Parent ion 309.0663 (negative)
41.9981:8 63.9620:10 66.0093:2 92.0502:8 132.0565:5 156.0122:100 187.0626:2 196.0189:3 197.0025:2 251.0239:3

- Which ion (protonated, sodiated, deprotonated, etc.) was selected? [M-H]-
- State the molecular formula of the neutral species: C12H14N4O4S
- Write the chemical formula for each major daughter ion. 251.0239 C9H7N4O3S-; 156.0122 C6H6NO2S-; 92.0502 C6H6N-; 63.9620 O2S-
- Number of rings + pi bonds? 8
- Class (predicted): Benzenesulfonamides
- Which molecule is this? Sulfadoxine
- Candidate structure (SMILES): Nc1ccc(S(=O)(=O)Nc2ncnc(OC)c2OC)cc1
- MS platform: Orbitrap ID-X
- Energy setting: NCE 60
